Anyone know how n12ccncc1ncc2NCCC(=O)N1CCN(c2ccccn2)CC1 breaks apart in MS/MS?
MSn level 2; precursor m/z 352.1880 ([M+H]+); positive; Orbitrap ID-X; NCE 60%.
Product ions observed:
# mass/charge  intensity  Annotation
79.029  0.03  C4H3N2+
81.044  0.05  C4H5N2+
84.044  0.15  C4H6NO+
94.028  0.03  C5H4NO+
95.060  0.04  C5H7N2+
97.039  0.07  C4H5N2O+
98.060  0.03  C5H8NO+
108.055  0.67
119.060  0.03  C7H7N2+
120.055  0.04  C6H6N3+
121.076  0.56  C7H9N2+
125.071  0.03  C6H9N2O+
134.071  0.03  C7H8N3+
147.066  1.00  C7H7N4+
147.091  0.28  C9H11N2+
148.086  0.02  C8H10N3+
161.046  0.02
162.102  0.02  C9H12N3+
164.118  0.18  C9H14N3+
218.129  0.06  C12H16N3O+
